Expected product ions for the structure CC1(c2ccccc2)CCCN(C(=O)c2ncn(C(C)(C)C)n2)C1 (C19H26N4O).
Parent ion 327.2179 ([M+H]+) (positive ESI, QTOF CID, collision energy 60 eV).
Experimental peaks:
79.055 (4, C6H7+), 81.070 (2, C6H9+), 91.055 (100, C7H7+), 96.020 (68, C3H2N3O+), 103.055 (3, C8H7+), 105.071 (22, C8H9+), 113.046 (3), 115.055 (19, C9H7+), 117.071 (38, C9H9+), 125.046 (3, C4H5N4O+), 129.070 (4, C10H9+), 131.086 (6, C10H11+)
Collision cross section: 178.3
